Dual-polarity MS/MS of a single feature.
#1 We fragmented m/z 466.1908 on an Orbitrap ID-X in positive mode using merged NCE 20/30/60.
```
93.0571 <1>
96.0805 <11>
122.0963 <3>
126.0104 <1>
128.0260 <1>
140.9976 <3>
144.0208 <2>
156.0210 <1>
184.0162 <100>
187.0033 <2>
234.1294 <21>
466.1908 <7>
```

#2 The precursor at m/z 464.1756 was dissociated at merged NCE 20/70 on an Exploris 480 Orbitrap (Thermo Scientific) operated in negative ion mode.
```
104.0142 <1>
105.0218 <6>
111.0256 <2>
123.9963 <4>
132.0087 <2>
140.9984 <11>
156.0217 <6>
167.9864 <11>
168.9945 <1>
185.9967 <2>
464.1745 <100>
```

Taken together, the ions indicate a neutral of 465.1835 from 466.1908 as [M+H]+; 465.1829 from 464.1756 as [M-H]-.
{"formula": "C23H29ClFN3O4", "fragments": "from the [M-H]- precursor, 123.9963 C6H3ClN-", "name": "cisapride", "smiles": "c1(N)cc(OC)c(C(=O)NC2CCN(CCCOc3ccc(F)cc3)CC2OC)cc1Cl"}
